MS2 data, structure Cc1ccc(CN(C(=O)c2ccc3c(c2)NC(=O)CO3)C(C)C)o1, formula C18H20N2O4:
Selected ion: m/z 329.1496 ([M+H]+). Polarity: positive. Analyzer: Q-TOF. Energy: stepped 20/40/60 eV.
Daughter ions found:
92.060 2
95.050 100
106.029 4
148.040 11
150.055 6
162.067 2
176.035 49
235.109 16
Ion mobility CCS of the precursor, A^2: 254.1
